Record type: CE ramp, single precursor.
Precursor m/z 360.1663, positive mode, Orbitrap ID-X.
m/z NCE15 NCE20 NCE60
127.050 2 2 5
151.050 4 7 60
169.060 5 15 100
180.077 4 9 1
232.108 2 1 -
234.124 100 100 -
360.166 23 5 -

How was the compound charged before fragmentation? [M+H]+
Which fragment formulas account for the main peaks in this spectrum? 234.124 C12H16N3O2+; 151.050 C7H7N2O2+
Give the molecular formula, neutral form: C17H21N5O4
Elucidated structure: c1(C(=O)N2CCC(Oc3ncc(OC)cn3)CC2)cc2n(n1)CCCO2
Known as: 5-methoxy-2-[(1-{5H,6H,7H-pyrazolo[3,2-b][1,3]oxazine-2-carbonyl}piperidin-4-yl)oxy]pyrimidine
